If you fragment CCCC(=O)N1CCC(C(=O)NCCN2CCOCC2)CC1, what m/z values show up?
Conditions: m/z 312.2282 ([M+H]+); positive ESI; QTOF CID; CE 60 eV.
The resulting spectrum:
112.076 <100> C6H10NO+; 94.065 <84> C6H8N+; 155.118 <18> C8H15N2O+; 110.084 <17> C6H10N2+; 84.081 <14> C5H10N+; 114.092 <9> C6H12NO+; 96.081 <7> C6H10N+; 138.092 <7> C8H12NO+.
CCS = 168.7
